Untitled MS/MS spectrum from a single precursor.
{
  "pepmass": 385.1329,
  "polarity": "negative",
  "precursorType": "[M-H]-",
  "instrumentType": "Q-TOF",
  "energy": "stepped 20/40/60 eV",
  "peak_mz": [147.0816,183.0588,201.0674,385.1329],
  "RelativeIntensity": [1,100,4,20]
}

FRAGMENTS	201.0674 C11H9N2O2-; 183.0588 C10H12ClO-
FORMULA	C21H23ClN2O3
GROUPS	amide; benzene ring; aryl chloride
SMILES	Cc1cc(OCC(=O)N2c3ccccc3CC2C(N)=O)c(C(C)C)cc1Cl
